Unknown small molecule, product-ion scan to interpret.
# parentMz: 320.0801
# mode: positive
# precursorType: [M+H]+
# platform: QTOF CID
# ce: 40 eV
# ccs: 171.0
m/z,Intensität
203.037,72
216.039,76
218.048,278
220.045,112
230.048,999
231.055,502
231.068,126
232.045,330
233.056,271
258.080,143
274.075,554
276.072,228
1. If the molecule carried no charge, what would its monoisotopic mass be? 319.0724
2. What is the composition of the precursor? C15H15ClN3O3+
3. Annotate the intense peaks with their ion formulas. 274.075 C14H13ClN3O+, 258.080 C14H13ClN3+, 231.068 C13H12ClN2+, 230.048 C12H9ClN3+, 218.048 C11H9ClN3+
4. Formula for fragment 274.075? C14H13ClN3O+
5. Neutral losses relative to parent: CH2O2 (formic acid (or H2O + CO)) to 274.075
6. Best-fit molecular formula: C15H14ClN3O3
7. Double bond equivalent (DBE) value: 10
8. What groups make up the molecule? carboxylic acid, alcohol, nitrile, benzene ring, pyridine, aryl chloride
9. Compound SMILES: Cc1cc(Cl)c2ncc(C#N)c(NCC(C)(O)C(=O)O)c2c1
